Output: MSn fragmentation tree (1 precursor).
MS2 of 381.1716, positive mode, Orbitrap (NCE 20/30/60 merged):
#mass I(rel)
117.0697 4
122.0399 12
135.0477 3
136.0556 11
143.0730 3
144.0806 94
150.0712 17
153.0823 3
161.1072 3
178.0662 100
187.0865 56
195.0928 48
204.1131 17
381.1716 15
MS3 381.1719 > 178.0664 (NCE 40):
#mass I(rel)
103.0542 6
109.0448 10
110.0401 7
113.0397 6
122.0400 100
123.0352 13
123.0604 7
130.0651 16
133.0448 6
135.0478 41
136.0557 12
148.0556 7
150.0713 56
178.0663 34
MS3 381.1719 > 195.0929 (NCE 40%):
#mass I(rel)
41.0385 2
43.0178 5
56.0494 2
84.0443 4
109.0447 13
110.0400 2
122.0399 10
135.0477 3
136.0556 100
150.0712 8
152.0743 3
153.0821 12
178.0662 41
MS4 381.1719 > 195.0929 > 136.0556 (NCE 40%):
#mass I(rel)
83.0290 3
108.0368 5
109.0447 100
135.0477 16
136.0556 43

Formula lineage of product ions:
C21H22FN4O2+ -(C11H13N3O)-> C10H9FNO+
C21H22FN4O2+ -(C11H10N2O)-> C10H12FN2O+ -(C2H5NO)-> C8H7FN+
1. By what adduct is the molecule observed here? [M+H]+
2. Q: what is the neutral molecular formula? C21H21FN4O2
3. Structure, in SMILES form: O=C(NCCc1c[nH]c2ccccc12)NC1CC(=O)N(c2ccc(F)cc2)C1
